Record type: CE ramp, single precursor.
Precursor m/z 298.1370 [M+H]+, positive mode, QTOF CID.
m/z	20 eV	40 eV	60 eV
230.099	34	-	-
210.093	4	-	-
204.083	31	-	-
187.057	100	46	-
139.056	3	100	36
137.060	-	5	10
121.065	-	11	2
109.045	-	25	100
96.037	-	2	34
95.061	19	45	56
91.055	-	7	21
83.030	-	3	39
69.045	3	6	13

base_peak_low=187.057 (C9H9F2O2+); base_peak_high=109.045 (C7H6F+)
fragments: 230.099 C11H14F2NO2+; 204.083 C9H12F2NO2+; 187.057 C9H9F2O2+; 139.056 C8H8FO+; 137.060 C8H9O2+; 121.065 C8H9O+; 109.045 C7H6F+; 95.061 C5H7N2+
formula: C14H17F2N3O2
smiles: COc1ccc(OC(F)F)c(CNC(C)c2ncc[nH]2)c1
name: {[2-(difluoromethoxy)-5-methoxyphenyl]methyl}[1-(1H-imidazol-2-yl)ethyl]amine
